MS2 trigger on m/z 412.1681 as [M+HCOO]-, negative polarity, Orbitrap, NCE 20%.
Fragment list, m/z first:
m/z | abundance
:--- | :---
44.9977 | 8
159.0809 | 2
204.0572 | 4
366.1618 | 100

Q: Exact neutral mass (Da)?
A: 367.1696
Q: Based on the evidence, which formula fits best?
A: C21H22FN3O2
Q: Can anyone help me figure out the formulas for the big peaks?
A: 366.1618 C21H21FN3O2-
Q: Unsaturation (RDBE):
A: 12
Q: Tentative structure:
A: Cn1c(CNC(=O)C2(c3ccccc3)CCOCC2)nc2cc(F)ccc21
